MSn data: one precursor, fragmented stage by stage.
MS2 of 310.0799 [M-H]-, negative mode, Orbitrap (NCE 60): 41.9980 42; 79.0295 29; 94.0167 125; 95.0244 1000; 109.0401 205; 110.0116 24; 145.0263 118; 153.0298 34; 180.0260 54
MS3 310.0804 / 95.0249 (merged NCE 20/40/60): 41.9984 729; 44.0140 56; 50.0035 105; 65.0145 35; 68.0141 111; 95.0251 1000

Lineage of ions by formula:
C14H11F3N3O2-, minus C10H8F3NO gives C4H3N2O-
Formula: C14H12F3N3O2
Smiles: COc1ncc(C(=O)NCc2ccc(C(F)(F)F)cc2)cn1
Name: 2-METHOXY-N-{[4-(TRIFLUOROMETHYL)PHENYL]METHYL}PYRIMIDINE-5-CARBOXAMIDE
